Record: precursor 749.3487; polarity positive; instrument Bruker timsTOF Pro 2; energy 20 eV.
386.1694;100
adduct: [2M+Na]+
formula: C18H25N3O5
rdbe: 8
